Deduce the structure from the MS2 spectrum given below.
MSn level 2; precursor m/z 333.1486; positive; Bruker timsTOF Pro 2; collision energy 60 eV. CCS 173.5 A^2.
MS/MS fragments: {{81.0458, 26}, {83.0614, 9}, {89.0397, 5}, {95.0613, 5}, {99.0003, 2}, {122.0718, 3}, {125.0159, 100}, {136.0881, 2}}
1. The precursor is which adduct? [M+H]+
2. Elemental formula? C17H21ClN4O
3. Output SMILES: CCC(NC(=O)CN1CCn2cncc2C1)c1ccc(Cl)cc1
